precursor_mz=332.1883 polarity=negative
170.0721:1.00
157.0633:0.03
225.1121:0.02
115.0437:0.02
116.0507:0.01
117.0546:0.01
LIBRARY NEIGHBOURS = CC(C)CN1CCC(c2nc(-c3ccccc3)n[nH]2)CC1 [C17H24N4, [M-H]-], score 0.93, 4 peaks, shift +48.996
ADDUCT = [M-H]-
FORMULA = C20H23N5
SMILES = c1ccccc1-c1nc(C2CCCN(Cc3ccnc(C)c3)C2)n[nH]1
INSTRUMENT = Bruker timsTOF Pro 2
COLLISION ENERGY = 60 eV
CCS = 191.1
